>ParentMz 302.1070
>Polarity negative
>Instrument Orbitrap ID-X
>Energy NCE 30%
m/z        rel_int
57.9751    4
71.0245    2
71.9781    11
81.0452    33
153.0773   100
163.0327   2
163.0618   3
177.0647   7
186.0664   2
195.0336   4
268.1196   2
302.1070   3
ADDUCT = [M-H]-
NEUTRAL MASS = 303.1154
FORMULA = C14H17N5OS
RDBE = 9
SMILES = C(C(=O)NNC(=S)NCc1ccccc1)n1ccc(C)n1
